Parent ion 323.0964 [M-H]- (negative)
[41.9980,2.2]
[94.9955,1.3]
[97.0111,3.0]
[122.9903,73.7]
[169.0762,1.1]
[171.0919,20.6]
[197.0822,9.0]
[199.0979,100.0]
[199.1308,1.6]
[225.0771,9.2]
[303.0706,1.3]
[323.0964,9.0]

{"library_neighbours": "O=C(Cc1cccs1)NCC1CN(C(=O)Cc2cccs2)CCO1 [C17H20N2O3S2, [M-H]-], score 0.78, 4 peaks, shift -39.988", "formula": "C17H16N4OS", "groups": "amide, benzene ring, thiophene, imidazole", "smiles": "CC(=NNC(=O)Cc1cccs1)c1ccc(-n2ccnc2)cc1", "name": "N'-{1-[4-(1H-imidazol-1-yl)phenyl]ethylidene}-2-(2-thienyl)acetohydrazide", "instrument": "Orbitrap ID-X", "collision_energy": "30% (normalized)"}
